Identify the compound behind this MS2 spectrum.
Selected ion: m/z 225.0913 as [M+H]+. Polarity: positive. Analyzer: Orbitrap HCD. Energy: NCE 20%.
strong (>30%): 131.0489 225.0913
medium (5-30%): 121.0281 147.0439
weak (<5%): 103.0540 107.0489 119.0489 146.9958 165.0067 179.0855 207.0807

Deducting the [M+H]+ adduct from the precursor gives 225.0913 - 1.0073 = 224.0840 Da.
9 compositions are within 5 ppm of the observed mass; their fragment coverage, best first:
C6H14FN4O2P +0.8 ppm, 95%
C15H12O2 +1.3 ppm, 95%
C5H10F2N6O2 +3.1 ppm, 95%
C12H13FO3 -3.8 ppm, 93%
C7H14ClFN4O 0.0 ppm, 69%
Parsimony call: C15H12O2 (+1.3 ppm, RDBE 10) beats C5H10F2N6O2, which covers the fragments equally but needs more heteroatom kinds.
Annotated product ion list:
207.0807 C15H11O+, loss of water (H2O)
147.0439 C9H7O2+, loss of benzene (C6H6)
131.0489 C9H7O+, loss of C6H6O
121.0281 C7H5O2+, loss of C8H8
The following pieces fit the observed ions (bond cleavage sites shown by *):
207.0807 *c1ccc(C(=O)C=Cc2ccccc2)cc1
147.0439 *C=CC(=O)c1ccc(O)cc1
131.0489 *C(=O)C=Cc1ccccc1
121.0281 *C(=O)c1ccc(O)cc1
Hit: 4'-Hydroxychalcone, C15H12O2, O=C(C=Cc1ccccc1)c1ccc(O)cc1
Class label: Phenylpropanoids and polyketides > Linear 1,3-diarylpropanoids > Chalcones and dihydrochalcones
